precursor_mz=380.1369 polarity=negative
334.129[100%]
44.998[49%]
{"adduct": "[M+HCOO]-", "neutral_mass": "335.1382", "formula": "C18H17N5O2", "groups": "amide; phenol; aniline nitrogen; benzene ring; pyrimidine", "smiles": "c1(Nc2nccc(Nc3cc(O)ccc3C)n2)cccc(C(N)=O)c1", "name": "Lck inhibitor 2", "instrument": "Orbitrap ID-X", "collision_energy": "NCE 20"}
